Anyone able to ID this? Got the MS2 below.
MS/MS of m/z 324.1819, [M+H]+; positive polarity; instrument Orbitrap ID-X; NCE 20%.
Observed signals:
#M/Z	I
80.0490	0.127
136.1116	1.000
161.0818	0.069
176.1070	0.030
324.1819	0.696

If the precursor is [M+H]+, then M = 324.1819 - 1.0073 = 323.1746 Da.
There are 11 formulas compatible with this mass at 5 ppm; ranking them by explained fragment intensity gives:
C18H21N5O 0.0 ppm, 100%
C15H22FN5O2 -3.5 ppm, 100%
C10H23ClFN9 -0.8 ppm, 94%
C17H25NO5 +4.2 ppm, 94%
Candidate C18H21N5O preferred (0.0 ppm, RDBE 11); candidates such as C15H22FN5O2 achieve the same coverage only with more heteroatom kinds.
Fragments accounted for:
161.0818 C8H9N4+, loss of C10H13NO
136.1116 C9H14N+, loss of C9H8N4O
80.0490 C5H6N+, loss of C13H16N4O
Product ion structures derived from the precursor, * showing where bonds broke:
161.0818 *Nc1cccc(-c2ncn[nH]2)c1
136.1116 *C(CC(C)C)n1cccc1
80.0490 *C(*)n1cccc1
All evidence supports C18H21N5O with the connectivity c1ccc(NC(=O)C(CC(C)C)n2cccc2)cc1-c1ncn[nH]1.
